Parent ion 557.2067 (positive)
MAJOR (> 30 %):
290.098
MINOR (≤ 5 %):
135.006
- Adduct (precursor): [2M+Na]+
- Predicted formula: C11H16F3NO3
- Identify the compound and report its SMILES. CCCCN(CC(F)(F)F)C(=O)C1CC1C(=O)O
- What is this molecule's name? 2-[butyl(2,2,2-trifluoroethyl)carbamoyl]cyclopropane-1-carboxylic acid
- Instrument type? Bruker timsTOF Pro 2
- Energy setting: stepped 20/40/60 eV
- Collision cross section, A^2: 222.0
